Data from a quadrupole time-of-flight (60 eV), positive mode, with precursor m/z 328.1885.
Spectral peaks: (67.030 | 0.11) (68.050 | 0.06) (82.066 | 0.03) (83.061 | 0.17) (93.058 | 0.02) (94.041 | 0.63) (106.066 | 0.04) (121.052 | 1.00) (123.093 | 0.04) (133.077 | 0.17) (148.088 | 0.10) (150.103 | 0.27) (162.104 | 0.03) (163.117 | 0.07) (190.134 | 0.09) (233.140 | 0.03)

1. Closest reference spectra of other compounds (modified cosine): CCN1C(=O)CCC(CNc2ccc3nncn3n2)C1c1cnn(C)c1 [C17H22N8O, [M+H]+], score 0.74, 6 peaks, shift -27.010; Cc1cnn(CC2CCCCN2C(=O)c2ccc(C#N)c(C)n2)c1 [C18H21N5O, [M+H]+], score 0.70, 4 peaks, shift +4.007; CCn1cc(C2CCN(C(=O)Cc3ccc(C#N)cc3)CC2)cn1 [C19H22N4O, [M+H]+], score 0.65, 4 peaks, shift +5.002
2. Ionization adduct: [M+H]+
3. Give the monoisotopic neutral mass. 327.1808
4. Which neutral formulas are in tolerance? C14H30ClNO5 (-0.1 ppm), C16H21N7O (+1.4 ppm), C11H21F4N7 (+5.4 ppm), C18H27F2NS (-6.1 ppm), C13H25N7OS (-8.9 ppm); 31 CHNOPSFCl formulas within 10 ppm
5. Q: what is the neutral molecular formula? C16H21N7O
6. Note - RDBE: 10
7. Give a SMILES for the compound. Cc1cc(NCC(C)NC(=O)c2nccnc2N)nc(C2CC2)n1
8. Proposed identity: 3-amino-N-[(2S)-1-[(2-cyclopropyl-6-methylpyrimidin-4-yl)amino]propan-2-yl]pyrazine-2-carboxamide
